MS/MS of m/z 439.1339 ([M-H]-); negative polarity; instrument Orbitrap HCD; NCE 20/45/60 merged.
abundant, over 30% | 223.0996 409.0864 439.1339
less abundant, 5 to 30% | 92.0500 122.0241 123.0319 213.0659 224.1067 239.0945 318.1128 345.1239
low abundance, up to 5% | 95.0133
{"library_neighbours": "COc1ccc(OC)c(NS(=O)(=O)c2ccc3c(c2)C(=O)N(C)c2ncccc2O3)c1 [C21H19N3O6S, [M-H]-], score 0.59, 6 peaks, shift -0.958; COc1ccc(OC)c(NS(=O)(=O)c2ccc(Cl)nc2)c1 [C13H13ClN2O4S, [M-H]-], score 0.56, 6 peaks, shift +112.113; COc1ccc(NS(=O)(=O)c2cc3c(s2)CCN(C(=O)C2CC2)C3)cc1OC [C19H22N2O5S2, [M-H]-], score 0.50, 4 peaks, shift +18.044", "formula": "C23H24N2O5S", "fragments": "409.0864 C21H17N2O5S-, 224.1067 C15H14NO-, 92.0500 C6H6N-", "groups": "amide, methoxy, aniline nitrogen, sulfonamide, benzene ring", "smiles": "COc1ccc(OC)c(NS(=O)(=O)c2ccc(NC(=O)CCc3ccccc3)cc2)c1"}
